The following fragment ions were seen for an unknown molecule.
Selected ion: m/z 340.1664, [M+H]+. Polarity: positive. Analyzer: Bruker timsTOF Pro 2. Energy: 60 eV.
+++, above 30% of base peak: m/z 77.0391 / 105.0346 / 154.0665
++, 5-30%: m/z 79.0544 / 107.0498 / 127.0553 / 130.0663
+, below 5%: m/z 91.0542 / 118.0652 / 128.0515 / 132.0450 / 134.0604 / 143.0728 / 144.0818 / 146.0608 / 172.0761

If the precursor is [M+H]+, then M = 340.1664 - 1.0073 = 339.1591 Da.
The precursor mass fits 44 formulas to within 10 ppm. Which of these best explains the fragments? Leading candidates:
C12H21N9OS +0.4 ppm, 100%
C19H21N3O3 +2.5 ppm, 100%
C13H22N7O2P +5.5 ppm, 100%
Parsimony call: C19H21N3O3 (+2.5 ppm, RDBE 11) beats C12H21N9OS, which covers the fragments equally but needs more heteroatom kinds.
Reading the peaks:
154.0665 C11H8N+, loss of C8H14N2O3
144.0818 C10H10N+, loss of C9H12N2O3
130.0663 C9H8N+, loss of C10H14N2O3
127.0553 C10H7+, loss of C9H15N3O3
118.0652 C8H8N+, loss of C11H14N2O3
107.0498 C7H7O+, loss of C12H15N3O2
105.0346 C7H5O+, loss of C12H17N3O2; benzoyl
79.0544 C6H7+, loss of C13H15N3O3
77.0391 C6H5+, loss of C13H17N3O3; phenyl
Annotation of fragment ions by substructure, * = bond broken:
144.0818 *c1ccccc1N1CCC(*)C1
107.0498 *Cc1ccccc1O
105.0346 *Cc1ccccc1O
Record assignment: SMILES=NC(=O)c1ccccc1N1CCC(NC(=O)Cc2ccccc2O)C1; formula=C19H21N3O3
Can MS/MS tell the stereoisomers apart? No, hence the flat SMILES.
